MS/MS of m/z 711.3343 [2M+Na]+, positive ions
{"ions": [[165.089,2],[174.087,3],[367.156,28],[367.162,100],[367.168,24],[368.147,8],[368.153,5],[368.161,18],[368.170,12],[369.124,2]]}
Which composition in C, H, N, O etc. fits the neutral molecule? C19H24N2O4
Predicted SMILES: COc1ccc(CNC(=O)NC(C)(CO)c2ccccc2)cc1OC
MS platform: Bruker timsTOF Pro 2
Energy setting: 40 eV
CCS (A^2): 255.3
